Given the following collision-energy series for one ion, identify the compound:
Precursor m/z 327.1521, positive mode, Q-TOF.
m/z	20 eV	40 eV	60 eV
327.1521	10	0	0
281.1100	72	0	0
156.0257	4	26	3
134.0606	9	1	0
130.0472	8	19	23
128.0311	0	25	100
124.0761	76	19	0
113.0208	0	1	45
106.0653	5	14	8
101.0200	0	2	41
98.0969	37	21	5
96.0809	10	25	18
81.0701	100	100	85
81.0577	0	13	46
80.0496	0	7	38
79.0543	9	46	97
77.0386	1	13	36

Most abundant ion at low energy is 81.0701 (C6H9+); at high energy it is 128.0311 (C6H4F2N+).
Question: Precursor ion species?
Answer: [M+H]+
Question: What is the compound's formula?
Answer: C16H20F2N2O3
Question: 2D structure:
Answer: CCOC1CC(NC(=O)C(=O)Nc2cc(F)cc(F)c2)C1(C)C
